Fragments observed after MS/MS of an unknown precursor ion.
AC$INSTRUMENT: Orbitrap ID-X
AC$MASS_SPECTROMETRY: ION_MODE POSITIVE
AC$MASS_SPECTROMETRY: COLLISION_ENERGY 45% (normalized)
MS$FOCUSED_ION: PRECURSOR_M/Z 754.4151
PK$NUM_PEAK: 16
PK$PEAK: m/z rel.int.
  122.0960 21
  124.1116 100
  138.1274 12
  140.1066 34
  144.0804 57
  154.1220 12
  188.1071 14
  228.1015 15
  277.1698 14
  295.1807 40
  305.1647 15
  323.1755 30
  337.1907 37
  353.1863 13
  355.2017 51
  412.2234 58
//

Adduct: [M+H]+
Neutral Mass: 753.4101
Fragments: 355.2017 C21H27N2O3+, 337.1907 C21H25N2O2+, 295.1807 C19H23N2O+, 140.1066 C8H14NO+, 124.1116 C8H14N+
Formula: C43H55N5O7
Groups: ester; amide; alcohol; methoxy; tertiary amine; aniline nitrogen; benzene ring
Smiles: c12cc(C3(C(=O)OC)CC4CN(CCc5c3[nH]c3ccccc53)CC(O)(CC)C4)c(OC)cc1N(C)C1C(O)(C(N)=O)C(O)C3(CC)C=CCN4CCC21C43
Name: Desacetylvinblastine amide
Reported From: Catharanthus roseus
